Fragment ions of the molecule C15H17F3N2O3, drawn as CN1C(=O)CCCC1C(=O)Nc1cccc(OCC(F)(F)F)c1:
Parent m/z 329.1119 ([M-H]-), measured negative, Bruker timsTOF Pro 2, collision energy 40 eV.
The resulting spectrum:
329.113,0.122 "C15H16F3N2O3-"|190.049,0.318 "C8H7F3NO-"|170.042,0.173 "C8H6F2NO-"|150.036,0.051 "C8H5FNO-"|134.025,1.000 "C7H4NO2-"|130.030,0.045 "C8H4NO-"|107.038,0.139 "C6H5NO-"
Collision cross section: 178.2
